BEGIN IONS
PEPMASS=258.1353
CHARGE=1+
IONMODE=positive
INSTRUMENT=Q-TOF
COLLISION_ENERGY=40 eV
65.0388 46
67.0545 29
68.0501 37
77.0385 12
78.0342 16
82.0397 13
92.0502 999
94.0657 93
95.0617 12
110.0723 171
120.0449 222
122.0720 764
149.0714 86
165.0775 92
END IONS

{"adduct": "[M+H]+", "formula": "C13H15N5O", "groups": "amide; pyridine", "smiles": "Cc1cccc(C(=O)NCc2nnc3n2CCC3)n1"}
